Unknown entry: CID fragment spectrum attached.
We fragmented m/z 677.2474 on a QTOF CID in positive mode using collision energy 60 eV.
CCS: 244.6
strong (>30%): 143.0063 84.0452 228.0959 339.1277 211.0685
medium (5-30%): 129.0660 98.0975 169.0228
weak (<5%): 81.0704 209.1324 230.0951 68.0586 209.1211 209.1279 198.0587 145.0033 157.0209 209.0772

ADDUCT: [2M+H]+
FORMULA: C17H20ClFN2O2
NAME: (2R)-N-{[1-(2-chloro-4-fluorophenyl)cyclopentyl]methyl}-5-oxopyrrolidine-2-carboxamide
SMILES: O=C1CCC(C(=O)NCC2(c3ccc(F)cc3Cl)CCCC2)N1
